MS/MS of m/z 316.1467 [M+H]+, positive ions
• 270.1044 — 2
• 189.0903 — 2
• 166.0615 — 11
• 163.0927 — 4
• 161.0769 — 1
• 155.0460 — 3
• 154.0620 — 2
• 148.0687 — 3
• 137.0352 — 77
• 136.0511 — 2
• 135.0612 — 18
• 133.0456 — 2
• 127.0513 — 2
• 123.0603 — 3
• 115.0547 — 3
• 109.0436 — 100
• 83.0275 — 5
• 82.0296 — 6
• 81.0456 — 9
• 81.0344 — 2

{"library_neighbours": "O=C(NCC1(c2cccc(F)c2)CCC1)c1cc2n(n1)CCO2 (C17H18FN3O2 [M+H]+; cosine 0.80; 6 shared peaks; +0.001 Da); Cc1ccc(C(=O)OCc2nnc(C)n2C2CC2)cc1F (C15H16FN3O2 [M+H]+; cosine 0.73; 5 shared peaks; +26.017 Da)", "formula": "C17H18FN3O2", "diagnostic_ions": "109.0436 = fluorobenzyl", "smiles": "COc1ccc(C(=O)N2CCCC2Cc2ccc(F)cc2)nn1", "instrument": "Bruker timsTOF Pro 2", "collision_energy": "40 eV", "ccs": "163.8"}
